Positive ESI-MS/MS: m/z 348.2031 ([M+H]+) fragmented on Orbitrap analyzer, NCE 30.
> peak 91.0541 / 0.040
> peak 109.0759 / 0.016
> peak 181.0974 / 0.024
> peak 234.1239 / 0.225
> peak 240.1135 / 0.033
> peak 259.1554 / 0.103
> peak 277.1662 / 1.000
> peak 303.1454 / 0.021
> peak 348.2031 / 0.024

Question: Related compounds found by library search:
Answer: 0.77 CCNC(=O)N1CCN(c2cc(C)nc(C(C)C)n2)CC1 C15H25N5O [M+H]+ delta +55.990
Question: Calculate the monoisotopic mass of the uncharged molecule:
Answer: 347.1957
Question: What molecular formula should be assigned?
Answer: C17H25N5O3
Question: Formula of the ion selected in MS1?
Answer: C17H26N5O3+
Question: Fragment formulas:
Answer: 277.1662 C14H21N4O2+; 259.1554 C14H19N4O+; 240.1135 C14H14N3O+; 234.1239 C12H16N3O2+
Question: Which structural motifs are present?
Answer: amide; urea; pyridine; piperazine; morpholine
Question: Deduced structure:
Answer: CCNC(=O)N1CCN(C(=O)c2cc(N3CCOCC3)ccn2)CC1
